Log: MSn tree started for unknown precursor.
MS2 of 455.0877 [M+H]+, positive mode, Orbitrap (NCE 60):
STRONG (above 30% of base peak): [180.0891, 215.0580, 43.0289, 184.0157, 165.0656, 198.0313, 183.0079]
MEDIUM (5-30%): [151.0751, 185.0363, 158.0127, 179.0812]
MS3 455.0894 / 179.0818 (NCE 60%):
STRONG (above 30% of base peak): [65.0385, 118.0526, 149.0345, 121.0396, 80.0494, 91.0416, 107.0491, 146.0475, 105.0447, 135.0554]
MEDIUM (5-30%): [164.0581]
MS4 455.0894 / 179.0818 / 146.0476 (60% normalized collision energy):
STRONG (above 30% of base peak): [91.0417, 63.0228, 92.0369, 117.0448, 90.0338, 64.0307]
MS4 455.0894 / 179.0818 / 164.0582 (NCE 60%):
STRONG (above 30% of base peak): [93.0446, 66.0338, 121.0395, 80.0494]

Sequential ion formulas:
C19H21Cl2N4O5+, minus C10H10Cl2N2O3 gives C9H11N2O2+, minus CH5O gives C8H6N2O+
C19H21Cl2N4O5+, minus C10H10Cl2N2O3 gives C9H11N2O2+, minus CH3 gives C8H8N2O2+
1. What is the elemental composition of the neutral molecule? C19H20Cl2N4O5
2. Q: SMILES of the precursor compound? COc1cc(C=NNC(=O)NN=Cc2cc(Cl)c(OC)c(OC)c2)cc(Cl)c1OC
